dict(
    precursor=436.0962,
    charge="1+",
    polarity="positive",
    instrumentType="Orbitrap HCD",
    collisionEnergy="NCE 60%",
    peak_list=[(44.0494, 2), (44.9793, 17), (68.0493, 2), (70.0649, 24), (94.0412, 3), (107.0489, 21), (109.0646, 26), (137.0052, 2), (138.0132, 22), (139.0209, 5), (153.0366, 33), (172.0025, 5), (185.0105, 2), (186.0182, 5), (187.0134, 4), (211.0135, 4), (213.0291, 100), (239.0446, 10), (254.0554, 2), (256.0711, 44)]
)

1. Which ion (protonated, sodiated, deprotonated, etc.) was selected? [M+H]+
2. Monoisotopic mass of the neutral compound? 435.0887
3. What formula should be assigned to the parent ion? C20H20F2N3O2S2+
4. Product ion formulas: 256.0711 C11H12F2N3S+; 213.0291 C9H7F2N2S+; 153.0366 C8H9OS+; 109.0646 C7H9O+; 70.0649 C4H8N+
5. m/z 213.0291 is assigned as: C9H7F2N2S+
6. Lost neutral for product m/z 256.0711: C9H8O2S
7. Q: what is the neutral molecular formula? C20H19F2N3O2S2
8. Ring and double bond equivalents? 12
9. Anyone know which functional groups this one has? amide, methoxy, aniline nitrogen, thioether, benzene ring, piperazine, thiazole
10. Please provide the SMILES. COc1ccc(SCC(=O)N2CCN(c3nc4c(F)cc(F)cc4s3)CC2)cc1
